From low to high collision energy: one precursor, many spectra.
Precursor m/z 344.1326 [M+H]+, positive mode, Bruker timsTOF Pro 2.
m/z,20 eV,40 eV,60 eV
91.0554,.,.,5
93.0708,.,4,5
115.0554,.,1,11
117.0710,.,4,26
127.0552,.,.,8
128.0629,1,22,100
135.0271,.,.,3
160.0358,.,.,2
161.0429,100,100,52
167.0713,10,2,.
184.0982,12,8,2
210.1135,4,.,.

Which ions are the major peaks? 184.0982 C9H14NO3+, 167.0713 C9H11O3+, 161.0429 C10H9S+, 117.0710 C9H9+, 115.0554 C9H7+
Molecular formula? C19H21NO3S
In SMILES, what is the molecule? CC(NC(=O)C12CCC(C(=O)O)(CC1)C2)c1cc2ccccc2s1
